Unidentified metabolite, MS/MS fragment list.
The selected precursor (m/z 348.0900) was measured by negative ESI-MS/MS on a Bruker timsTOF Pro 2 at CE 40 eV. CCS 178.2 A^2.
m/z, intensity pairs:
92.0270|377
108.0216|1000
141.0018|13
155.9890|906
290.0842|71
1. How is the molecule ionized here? [M-H]-
2. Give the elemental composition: C17H19NO5S
3. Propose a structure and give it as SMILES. Cc1ccc(C)c(N(C)S(=O)(=O)c2ccc(OCC(=O)O)cc2)c1
